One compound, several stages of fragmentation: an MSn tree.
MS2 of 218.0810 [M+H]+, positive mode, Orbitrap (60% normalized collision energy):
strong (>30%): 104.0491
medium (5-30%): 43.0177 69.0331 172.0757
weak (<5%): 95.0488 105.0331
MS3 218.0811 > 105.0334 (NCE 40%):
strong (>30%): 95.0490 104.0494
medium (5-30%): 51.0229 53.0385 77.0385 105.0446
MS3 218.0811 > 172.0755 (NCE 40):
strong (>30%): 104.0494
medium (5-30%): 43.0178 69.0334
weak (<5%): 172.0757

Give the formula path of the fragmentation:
C12H12NO3+ -(CH2O2)-> C11H10NO+
Question: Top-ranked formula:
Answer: C12H11NO3
Question: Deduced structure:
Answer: Cc1oc(-c2ccccc2)nc1CC(=O)O
